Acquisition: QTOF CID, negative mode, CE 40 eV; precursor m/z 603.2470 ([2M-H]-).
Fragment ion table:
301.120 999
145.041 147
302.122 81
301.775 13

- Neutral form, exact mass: 302.1267
- Which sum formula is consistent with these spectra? C16H18N2O4
- Connectivity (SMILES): N#Cc1ccc(C(=O)NCC(C(=O)O)C2CCOCC2)cc1
- What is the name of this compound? 3-[(4-cyanophenyl)formamido]-2-(oxan-4-yl)propanoic acid
